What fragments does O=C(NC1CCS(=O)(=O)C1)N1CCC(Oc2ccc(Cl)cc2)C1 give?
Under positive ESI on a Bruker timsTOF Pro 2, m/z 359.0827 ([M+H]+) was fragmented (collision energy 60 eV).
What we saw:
Dominant, above 30% of base peak: [98.9998 [C5H4Cl+], 125.0155 [C7H6Cl+], 126.9949 [C6H4ClO+], 153.0104 [C8H6ClO+]]
Intermediate, 5-30%: [111.0001 [C6H4Cl+], 115.0548 [C9H7+], 117.0702 [C9H9+], 131.0495 [C9H7O+], 141.0104 [C7H6ClO+], 145.0651 [C10H9O+], 146.0724]
